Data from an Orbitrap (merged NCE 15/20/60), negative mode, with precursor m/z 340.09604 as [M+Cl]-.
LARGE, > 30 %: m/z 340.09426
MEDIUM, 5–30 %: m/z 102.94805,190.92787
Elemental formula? C16H19NO5.
